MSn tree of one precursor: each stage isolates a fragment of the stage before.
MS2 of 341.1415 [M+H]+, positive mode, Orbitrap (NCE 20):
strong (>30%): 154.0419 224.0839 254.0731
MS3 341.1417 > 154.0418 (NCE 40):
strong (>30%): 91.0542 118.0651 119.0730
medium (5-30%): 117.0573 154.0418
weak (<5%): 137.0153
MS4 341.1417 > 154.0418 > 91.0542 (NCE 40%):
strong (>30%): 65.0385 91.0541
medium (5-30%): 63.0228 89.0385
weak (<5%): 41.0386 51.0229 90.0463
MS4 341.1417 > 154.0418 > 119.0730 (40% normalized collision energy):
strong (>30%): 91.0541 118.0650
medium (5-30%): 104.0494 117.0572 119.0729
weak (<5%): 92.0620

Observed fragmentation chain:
C20H22ClN2O+ -(C12H13NO)-> C8H9ClN+ -(CH2ClN)-> C7H7+
C20H22ClN2O+ -(C12H13NO)-> C8H9ClN+ -(Cl)-> C8H9N+
FORMULA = C20H21ClN2O
SMILES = CC(C)C(=O)NCC(c1ccccc1Cl)c1c[nH]c2ccccc12
